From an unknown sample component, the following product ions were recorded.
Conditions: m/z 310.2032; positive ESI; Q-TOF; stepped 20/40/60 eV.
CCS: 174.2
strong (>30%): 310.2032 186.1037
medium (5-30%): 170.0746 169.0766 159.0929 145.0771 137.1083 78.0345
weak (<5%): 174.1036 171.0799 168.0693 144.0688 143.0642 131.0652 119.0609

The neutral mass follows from [M+H]+ as 310.2032 - 1.0073 = 309.1959 Da.
How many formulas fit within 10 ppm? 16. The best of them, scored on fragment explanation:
C18H23N5 +1.9 ppm, 93%
C10H27N7O2S +4.0 ppm, 70%
C15H27N5S -9.0 ppm, 31%
Fragment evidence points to C18H23N5; deviation +1.9 ppm, 10 rings plus double bonds.
Fragment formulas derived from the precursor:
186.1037 C11H12N3+, loss of C7H12N2
169.0766 C11H9N2+, loss of C7H15N3
168.0693 C11H8N2+, loss of C7H16N3
159.0929 C10H11N2+, loss of C8H13N3
145.0771 C9H9N2+, loss of C9H15N3
137.1083 C8H13N2+, loss of C10H11N3
78.0345 C5H4N+, loss of C13H20N4
Top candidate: 1-{[3,5-dimethyl-1-(pyridin-2-yl)-1H-pyrazol-4-yl]methyl}-3-methylpiperidine-3-carbonitrile, C18H23N5, SMILES Cc1nn(-c2ccccn2)c(C)c1CN1CCCC(C)(C#N)C1
